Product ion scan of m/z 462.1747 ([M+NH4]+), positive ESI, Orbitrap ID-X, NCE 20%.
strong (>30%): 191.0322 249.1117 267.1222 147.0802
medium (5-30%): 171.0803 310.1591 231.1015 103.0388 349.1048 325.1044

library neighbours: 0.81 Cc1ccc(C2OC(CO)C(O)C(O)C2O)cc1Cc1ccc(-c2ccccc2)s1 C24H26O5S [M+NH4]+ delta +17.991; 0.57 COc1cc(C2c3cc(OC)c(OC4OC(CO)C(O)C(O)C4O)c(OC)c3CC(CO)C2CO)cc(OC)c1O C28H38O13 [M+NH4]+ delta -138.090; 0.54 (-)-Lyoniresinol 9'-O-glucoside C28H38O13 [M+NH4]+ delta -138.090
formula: C24H25FO5S
fragments: 349.1048 C22H18FOS+; 267.1222 C14H19O5+; 249.1117 C14H17O4+; 231.1015 C14H15O3+; 191.0322 C11H8FS+; 171.0803 C12H11O+; 147.0802 C10H11O+; 103.0388 C4H7O3+
